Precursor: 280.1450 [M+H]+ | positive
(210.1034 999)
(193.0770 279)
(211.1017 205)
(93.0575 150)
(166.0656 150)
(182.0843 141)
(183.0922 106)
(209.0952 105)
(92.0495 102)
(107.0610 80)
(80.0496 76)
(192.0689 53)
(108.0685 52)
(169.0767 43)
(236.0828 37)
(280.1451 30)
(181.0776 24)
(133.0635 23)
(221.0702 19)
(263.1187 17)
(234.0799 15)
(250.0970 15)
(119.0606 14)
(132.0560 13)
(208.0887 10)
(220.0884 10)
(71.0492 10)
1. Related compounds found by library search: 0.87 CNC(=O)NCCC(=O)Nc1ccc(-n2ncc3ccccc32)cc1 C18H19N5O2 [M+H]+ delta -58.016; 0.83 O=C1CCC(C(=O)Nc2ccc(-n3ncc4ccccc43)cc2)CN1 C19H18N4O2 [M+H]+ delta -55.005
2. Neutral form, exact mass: 279.1372
3. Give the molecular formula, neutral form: C17H17N3O
4. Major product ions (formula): 210.1034 C13H12N3+; 193.0770 C13H9N2+; 192.0689 C13H8N2+; 93.0575 C6H7N+; 92.0495 C6H6N+
5. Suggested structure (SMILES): CCCC(=O)Nc1ccc(-n2ncc3ccccc32)cc1
6. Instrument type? Bruker timsTOF Pro 2
7. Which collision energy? 40 eV
8. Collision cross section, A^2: 172.4
